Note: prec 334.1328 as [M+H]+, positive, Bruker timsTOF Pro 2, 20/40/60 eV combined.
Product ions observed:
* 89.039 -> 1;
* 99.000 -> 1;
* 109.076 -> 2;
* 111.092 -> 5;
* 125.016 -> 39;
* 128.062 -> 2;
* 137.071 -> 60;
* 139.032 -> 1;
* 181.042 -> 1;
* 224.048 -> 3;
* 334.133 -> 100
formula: C17H20ClN3O2
smiles: Cc1nn(C)c(C)c1C(=O)N1CCC(O)C1c1ccc(Cl)cc1
